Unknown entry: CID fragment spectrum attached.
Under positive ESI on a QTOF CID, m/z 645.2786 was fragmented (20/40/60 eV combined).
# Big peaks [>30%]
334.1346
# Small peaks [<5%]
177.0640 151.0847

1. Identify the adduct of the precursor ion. [2M+Na]+
2. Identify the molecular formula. C15H19F2N3O2
3. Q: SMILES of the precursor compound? O=C(NCCc1cc(F)ccc1F)NC1CCCCNC1=O
